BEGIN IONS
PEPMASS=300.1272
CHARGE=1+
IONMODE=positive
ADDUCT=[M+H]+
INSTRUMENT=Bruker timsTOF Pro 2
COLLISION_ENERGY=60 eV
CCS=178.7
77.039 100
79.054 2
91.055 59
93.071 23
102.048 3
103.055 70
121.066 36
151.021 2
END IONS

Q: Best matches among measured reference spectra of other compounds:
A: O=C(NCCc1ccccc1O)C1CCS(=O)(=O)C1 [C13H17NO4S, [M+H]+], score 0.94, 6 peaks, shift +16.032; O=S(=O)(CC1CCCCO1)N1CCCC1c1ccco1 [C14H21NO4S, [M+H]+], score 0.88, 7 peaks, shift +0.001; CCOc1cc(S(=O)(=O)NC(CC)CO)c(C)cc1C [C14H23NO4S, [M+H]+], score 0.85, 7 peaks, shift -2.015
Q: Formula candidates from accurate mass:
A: C14H21NO4S (+2.7 ppm), C12H23F2NOS2 (+3.4 ppm), C9H22ClN5O2S (+5.5 ppm), C14H22ClN3S (-7.9 ppm), C18H13N5 (+9.5 ppm); 27 CHNOPSFCl formulas within 10 ppm
Q: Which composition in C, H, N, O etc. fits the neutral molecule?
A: C14H21NO4S
Q: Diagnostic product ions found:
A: 91.055 = benzyl/tropylium, 77.039 = phenyl
Q: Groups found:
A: amide, sulfone, methoxy, benzene ring
Q: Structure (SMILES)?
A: O=S(=O)(CC)c1ccc(C(C)NC(=O)CCOC)cc1
